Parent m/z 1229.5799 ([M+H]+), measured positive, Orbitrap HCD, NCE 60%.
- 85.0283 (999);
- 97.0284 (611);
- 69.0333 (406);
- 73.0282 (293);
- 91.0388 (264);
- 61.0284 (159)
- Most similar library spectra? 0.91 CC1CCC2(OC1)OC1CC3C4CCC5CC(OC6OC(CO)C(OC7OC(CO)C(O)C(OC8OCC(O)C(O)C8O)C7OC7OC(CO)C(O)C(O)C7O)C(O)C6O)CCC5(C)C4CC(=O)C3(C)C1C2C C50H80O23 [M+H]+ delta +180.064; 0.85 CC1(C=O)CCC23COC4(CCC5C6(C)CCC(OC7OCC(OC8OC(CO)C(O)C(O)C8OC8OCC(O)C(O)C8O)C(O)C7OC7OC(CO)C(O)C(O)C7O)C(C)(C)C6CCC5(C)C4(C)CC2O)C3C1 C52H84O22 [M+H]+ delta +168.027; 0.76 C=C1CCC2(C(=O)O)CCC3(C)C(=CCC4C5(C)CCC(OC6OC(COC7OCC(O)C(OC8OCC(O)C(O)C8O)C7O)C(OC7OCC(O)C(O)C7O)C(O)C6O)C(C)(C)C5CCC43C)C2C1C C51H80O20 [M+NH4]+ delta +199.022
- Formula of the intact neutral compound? C56H92O29
- Best-matching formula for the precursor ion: C56H93O29+
- Annotate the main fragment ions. 97.0284 C5H5O2+; 91.0388 C3H7O3+; 85.0283 C4H5O2+; 73.0282 C3H5O2+; 69.0333 C4H5O+
- What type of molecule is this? Steroids and steroid derivatives / Steroidal glycosides
- Assign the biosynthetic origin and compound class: Terpenoids / Steroids
- Name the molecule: Digitonin
- Write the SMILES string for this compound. C1CC2(C)C(C(O)C3OC4(CCC(C)CO4)C(C)C32)C2CCC3CC(OC4OC(CO)C(OC5OC(CO)C(O)C(OC6OCC(O)C(O)C6O)C5OC5OC(CO)C(O)C(OC6OC(CO)C(O)C(O)C6O)C5O)C(O)C4O)C(O)CC3(C)C12
